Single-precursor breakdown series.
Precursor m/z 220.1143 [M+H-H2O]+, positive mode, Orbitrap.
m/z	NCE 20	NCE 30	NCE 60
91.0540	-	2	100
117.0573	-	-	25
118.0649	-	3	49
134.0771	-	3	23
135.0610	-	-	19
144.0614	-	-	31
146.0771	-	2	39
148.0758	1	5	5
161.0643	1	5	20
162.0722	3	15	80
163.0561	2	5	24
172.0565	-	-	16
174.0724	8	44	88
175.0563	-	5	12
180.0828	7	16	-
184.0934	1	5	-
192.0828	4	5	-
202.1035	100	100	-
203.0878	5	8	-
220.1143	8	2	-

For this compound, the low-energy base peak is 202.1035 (C11H13BNO2+) and the high-energy base peak is 91.0540 (C7H7+).
Fragments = 202.1035 C11H13BNO2+, 180.0828 C8H11BNO3+, 175.0563 C9H8BO3+, 174.0724 C9H9BNO2+, 172.0565 C9H7BNO2+, 163.0561 C8H8BO3+, 162.0722 C8H9BNO2+, 161.0643 C8H8BNO2+
Formula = C11H16BNO4
Smiles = NCC1OB(O)c2c(OCCCO)cccc21
Name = Epetraborole
